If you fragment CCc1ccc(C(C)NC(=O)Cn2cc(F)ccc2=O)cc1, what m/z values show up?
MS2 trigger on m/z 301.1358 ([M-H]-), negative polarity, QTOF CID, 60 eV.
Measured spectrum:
(112.019 100)  (98.017 46)  (79.019 38)  (106.029 24)  (98.022 17)
Ion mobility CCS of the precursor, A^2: 177.0
